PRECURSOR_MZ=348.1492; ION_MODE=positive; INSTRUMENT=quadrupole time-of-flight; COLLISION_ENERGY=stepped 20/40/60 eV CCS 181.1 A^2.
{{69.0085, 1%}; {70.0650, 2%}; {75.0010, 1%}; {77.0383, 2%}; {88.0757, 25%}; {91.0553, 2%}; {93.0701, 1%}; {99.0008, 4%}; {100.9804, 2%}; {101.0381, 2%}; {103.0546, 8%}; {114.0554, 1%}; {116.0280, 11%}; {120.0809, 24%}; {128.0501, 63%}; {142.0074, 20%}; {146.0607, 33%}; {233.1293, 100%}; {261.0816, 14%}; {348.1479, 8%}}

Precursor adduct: [M+H]+
Identify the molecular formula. C16H21N5O2S
Substructure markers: 77.0383 = phenyl
Predicted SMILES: C(=O)(NCC(c1ccccc1)N1CCOCC1)Nc1nnc(C)s1
